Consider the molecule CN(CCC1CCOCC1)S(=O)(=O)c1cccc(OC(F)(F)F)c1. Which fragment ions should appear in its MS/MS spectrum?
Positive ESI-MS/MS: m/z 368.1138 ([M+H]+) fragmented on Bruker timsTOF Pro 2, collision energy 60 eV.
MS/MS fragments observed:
peak 189.028 I=19.5
peak 179.032 I=2.7
peak 161.022 I=27.6
peak 128.108 I=34.4
peak 123.036 I=2.8
peak 113.097 I=11.0
peak 110.097 I=11.4
peak 98.096 I=2.8
peak 97.065 I=3.5
peak 95.086 I=5.5
peak 95.030 I=100.0
peak 83.086 I=4.1
peak 82.066 I=2.6
peak 75.024 I=13.0
peak 74.016 I=5.6
Collision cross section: 184.8
